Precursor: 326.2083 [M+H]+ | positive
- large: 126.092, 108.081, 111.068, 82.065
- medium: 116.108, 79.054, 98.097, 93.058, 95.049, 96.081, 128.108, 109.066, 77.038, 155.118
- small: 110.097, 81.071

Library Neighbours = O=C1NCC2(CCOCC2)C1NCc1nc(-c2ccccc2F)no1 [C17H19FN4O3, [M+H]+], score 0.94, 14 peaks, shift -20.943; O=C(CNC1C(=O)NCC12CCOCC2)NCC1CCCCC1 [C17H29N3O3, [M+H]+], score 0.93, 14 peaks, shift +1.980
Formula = C16H27N3O4
Fragments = 126.092 C7H12NO+, 111.068 C6H9NO+, 108.081 C7H10N+
Smiles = CC1(C)CN(C(=O)CNC2C(=O)NCC23CCOCC3)CCO1
Instrument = Bruker timsTOF Pro 2
Collision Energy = 60 eV
Ccs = 180.3
